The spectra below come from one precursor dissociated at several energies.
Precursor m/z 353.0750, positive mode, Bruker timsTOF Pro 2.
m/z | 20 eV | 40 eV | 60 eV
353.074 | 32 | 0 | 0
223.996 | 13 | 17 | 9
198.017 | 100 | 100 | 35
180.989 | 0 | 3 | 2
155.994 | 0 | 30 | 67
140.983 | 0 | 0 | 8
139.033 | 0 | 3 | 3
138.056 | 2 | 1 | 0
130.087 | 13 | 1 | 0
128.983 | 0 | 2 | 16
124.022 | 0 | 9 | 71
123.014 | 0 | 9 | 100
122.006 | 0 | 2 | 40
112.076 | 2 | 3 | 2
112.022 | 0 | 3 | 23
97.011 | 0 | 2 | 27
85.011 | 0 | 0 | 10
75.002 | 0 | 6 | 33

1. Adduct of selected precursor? [M+H]+
2. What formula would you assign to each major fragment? 223.996 C8H6N3OS2+, 198.017 C7H8N3S2+, 130.087 C6H12NO2+, 97.011 C5H5S+, 85.011 C4H5S+
3. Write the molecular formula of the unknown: C14H16N4O3S2
4. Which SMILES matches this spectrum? Cc1ccsc1-c1nsc(NC(=O)NC2CCC(C(=O)O)C2)n1
